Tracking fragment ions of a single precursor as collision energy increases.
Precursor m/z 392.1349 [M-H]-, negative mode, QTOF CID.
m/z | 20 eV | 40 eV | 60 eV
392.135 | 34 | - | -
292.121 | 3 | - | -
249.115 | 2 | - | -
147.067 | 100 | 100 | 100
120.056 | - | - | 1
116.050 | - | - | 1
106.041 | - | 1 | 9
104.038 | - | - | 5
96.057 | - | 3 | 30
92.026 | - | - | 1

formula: C18H18F3N5O2
smiles: Cc1cc2nccc(NC(=O)NCc3ccc(COCC(F)(F)F)cc3)n2n1
name: 3-{2-methylpyrazolo[1,5-a]pyrimidin-7-yl}-1-({4-[(2,2,2-trifluoroethoxy)methyl]phenyl}methyl)urea
